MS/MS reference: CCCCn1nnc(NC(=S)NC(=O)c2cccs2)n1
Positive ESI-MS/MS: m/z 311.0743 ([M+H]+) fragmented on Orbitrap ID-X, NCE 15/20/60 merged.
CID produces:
strong (>30%): 110.990
medium (5-30%): 126.967 128.002 184.065 311.073
weak (<5%): 57.070 84.985 100.075 128.016
